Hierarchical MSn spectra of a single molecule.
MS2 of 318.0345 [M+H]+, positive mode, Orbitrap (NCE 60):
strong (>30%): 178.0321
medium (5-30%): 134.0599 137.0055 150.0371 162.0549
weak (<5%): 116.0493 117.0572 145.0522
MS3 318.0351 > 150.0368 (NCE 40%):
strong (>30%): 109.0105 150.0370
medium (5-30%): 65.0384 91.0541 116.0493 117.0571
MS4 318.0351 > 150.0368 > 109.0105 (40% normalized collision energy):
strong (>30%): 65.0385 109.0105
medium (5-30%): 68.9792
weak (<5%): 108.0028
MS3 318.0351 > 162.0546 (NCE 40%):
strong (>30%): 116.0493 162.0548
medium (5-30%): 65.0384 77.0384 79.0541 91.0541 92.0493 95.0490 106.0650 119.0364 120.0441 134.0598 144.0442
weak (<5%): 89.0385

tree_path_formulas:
C16H13ClNO2S+ -(C8H5ClO2)-> C8H8NS+ -(C2H3N)-> C6H5S+
C16H13ClNO2S+ -(C7H5ClS)-> C9H8NO2+
Question: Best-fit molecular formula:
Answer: C16H12ClNO2S
Question: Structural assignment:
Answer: Cn1c(=O)c(Sc2ccc(Cl)cc2)c(O)c2ccccc21
